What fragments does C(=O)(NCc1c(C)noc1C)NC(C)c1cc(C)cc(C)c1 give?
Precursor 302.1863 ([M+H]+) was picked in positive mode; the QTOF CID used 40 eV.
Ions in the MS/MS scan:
91.055:52[C7H7+] 98.061:172[C5H8NO+] 105.071:185[C8H9+] 110.061:28[C6H8NO+] 115.055:38[C9H7+] 117.071:40[C9H9+] 118.078:41[C9H10+] 131.086:137[C10H11+] 133.102:999[C10H13+] 153.067:33[C7H9N2O2+]
